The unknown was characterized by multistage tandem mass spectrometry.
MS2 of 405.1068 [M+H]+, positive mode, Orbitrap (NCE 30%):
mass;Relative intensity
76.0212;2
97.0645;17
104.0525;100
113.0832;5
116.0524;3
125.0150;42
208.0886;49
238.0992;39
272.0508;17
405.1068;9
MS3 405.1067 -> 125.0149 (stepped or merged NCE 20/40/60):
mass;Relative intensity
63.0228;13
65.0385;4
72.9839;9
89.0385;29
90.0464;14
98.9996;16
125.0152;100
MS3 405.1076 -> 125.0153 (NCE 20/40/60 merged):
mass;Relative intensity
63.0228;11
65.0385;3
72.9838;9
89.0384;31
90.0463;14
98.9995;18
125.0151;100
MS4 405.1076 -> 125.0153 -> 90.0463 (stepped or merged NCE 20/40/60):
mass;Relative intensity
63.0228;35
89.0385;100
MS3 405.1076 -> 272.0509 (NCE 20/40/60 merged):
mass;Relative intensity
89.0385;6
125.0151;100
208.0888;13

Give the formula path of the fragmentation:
C17H26ClN2O3S2+ -(C10H20N2O3S2)-> C7H6Cl+ -(Cl)-> C7H6+
C17H26ClN2O3S2+ -(C5H11NOS)-> C12H15ClNO2S+
formula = C17H25ClN2O3S2
smiles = C1CSCCN1C1(CNS(=O)(=O)Cc2ccccc2Cl)CCOCC1
